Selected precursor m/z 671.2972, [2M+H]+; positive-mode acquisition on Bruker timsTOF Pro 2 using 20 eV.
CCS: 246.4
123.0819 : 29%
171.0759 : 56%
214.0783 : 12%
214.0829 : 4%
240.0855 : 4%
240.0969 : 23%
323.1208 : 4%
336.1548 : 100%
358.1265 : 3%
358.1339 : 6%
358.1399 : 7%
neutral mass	335.1457
formula	C14H20F3N3O3
smiles	Cc1cc(C(C)NC(=O)NCC(=O)N(C)CC(F)(F)F)c(C)o1
